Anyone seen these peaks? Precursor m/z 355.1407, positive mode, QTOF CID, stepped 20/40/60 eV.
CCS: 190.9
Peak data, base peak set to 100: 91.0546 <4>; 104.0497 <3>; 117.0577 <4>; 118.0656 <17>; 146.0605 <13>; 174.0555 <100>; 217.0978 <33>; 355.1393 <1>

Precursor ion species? [M+H]+
Neutral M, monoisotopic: 354.1328
Empirical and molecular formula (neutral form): C18H18N4O4
Substructures: amide; lactam; aniline nitrogen; nitro; benzene ring
Molecular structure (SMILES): O=C1CCc2cc(C(=O)NCCNc3ccccc3[N+](=O)[O-])ccc2N1
Which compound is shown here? N-{2-[(2-nitrophenyl)amino]ethyl}-2-oxo-1,2,3,4-tetrahydroquinoline-6-carboxamide
